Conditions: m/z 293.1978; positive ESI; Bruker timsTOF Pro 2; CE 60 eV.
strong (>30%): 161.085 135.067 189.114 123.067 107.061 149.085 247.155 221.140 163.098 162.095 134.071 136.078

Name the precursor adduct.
[M+H]+
Identify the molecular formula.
C15H24N4O2
Assigned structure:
CC1CN(c2cc(N3CCCC3CO)ncn2)CCCO1
